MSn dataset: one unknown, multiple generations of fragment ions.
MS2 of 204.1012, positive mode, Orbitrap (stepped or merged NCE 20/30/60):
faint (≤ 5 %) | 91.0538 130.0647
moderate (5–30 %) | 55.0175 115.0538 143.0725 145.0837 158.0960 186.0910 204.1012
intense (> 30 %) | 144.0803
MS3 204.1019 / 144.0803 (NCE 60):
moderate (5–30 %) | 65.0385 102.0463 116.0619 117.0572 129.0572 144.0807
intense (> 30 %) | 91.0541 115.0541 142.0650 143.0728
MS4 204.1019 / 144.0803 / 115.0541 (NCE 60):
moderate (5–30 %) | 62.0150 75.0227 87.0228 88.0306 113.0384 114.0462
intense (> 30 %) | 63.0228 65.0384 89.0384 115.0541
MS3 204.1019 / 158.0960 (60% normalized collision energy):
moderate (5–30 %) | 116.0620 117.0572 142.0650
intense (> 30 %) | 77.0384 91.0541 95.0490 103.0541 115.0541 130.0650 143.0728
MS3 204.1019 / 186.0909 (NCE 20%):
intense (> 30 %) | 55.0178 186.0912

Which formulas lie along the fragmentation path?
C12H14NO2+, minus C2H4O2 gives C10H10N+, minus CH3N gives C9H7+
C12H14NO2+, minus CH2O2 gives C11H12N+
C12H14NO2+, minus H2O gives C12H12NO+
- Selected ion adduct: [M+H]+
- Proposed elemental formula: C12H13NO2
- Proposed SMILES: Cc1cccc2c(CCC(=O)O)c[nH]c12
